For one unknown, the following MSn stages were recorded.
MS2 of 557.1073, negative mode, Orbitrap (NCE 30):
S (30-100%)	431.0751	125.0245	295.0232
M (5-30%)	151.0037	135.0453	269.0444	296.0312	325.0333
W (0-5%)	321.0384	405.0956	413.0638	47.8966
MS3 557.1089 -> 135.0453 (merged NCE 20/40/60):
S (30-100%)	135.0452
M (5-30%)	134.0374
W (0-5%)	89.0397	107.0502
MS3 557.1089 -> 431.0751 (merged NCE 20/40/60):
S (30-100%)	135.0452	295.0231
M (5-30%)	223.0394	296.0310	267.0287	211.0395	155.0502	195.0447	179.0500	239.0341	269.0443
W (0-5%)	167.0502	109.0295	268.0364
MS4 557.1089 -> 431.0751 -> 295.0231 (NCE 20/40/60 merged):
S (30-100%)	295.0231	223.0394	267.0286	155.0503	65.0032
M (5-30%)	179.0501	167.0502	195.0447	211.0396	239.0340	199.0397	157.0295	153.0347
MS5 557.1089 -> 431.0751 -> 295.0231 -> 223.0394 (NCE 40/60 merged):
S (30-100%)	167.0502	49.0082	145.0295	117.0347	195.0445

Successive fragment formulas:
C30H21O11- -(C22H14O9)-> C8H7O2-
C30H21O11- -(C6H6O3)-> C24H15O8- -(C8H8O2)-> C16H7O6- -(C2O3)-> C14H7O3-
1. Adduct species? [M-H]-
2. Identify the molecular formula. C30H22O11
3. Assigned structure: O=C1CC(c2ccc(O)cc2)Oc2c1c(O)cc(O)c2C1C(=O)c2c(O)cc(O)cc2OC1c1ccc(O)c(O)c1
